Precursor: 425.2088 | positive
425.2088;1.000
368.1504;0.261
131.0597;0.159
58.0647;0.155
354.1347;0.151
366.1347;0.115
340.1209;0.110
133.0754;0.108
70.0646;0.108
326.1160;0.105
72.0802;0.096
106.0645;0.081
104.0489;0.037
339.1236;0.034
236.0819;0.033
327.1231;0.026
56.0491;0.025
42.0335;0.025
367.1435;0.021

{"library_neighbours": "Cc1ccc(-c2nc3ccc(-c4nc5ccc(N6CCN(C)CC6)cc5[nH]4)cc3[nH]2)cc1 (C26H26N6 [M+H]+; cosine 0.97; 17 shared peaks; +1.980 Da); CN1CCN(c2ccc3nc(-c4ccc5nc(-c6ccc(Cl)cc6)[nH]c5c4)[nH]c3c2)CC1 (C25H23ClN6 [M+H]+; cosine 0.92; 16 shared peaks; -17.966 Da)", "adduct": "[M+H]+", "candidate_formulas": "C12H31F3N8OS2 (+0.2 ppm), C25H24N6O (+0.9 ppm), C19H31F3N2O3S (+1.8 ppm), C17H34ClN4O4P (+2.1 ppm), C24H28N2O5 (+4.0 ppm); 65 CHNOPSFCl formulas within 5 ppm", "formula": "C25H24N6O", "precursor_ion": "C25H25N6O+", "smiles": "CN1CCN(c2ccc3nc(-c4ccc5nc(-c6cccc(O)c6)[nH]c5c4)[nH]c3c2)CC1", "name": "meta-Hoechst", "instrument": "Orbitrap ID-X", "collision_energy": "NCE 20/60 merged"}
